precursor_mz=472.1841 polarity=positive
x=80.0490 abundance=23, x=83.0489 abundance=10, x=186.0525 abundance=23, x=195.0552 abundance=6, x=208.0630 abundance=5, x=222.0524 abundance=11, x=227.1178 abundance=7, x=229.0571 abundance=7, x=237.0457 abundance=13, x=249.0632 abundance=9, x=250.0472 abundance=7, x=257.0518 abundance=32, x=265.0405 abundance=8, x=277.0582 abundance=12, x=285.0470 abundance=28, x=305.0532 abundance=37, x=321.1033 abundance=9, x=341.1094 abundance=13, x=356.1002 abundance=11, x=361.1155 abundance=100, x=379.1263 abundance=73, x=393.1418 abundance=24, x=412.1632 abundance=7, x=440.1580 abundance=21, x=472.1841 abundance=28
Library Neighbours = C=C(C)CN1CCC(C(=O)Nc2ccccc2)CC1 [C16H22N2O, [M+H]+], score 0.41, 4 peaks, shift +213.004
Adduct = [M+H]+
Formula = C25H24F3N3O3
Fragments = 379.1263 C19H18F3N2O3+; 361.1155 C19H16F3N2O2+; 305.0532 C15H8F3N2O2+
Class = Organoheterocyclic compounds > Quinolines and derivatives > Phenylquinolines
Smiles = COC(=O)C1=C(N)N(c2cccc(C(F)(F)F)c2)C2=C(C(=O)CC(C)(C)C2)C1c1cccnc1
Instrument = Orbitrap ID-X, MSn scans merged into one pseudo-MS2
Collision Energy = merged NCE 20/40/45/60
